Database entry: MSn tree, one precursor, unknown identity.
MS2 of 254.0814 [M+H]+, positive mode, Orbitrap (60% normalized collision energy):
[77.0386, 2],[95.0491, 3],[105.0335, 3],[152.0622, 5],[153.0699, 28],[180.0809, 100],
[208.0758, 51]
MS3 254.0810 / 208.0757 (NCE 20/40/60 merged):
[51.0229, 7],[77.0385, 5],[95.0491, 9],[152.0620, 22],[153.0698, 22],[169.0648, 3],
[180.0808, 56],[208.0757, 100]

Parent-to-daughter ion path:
C15H12NO3+, minus CH2O2 gives C14H10NO+
formula	C15H11NO3
smiles	O=C(O)Cc1cccc2oc(-c3ccccc3)nc12
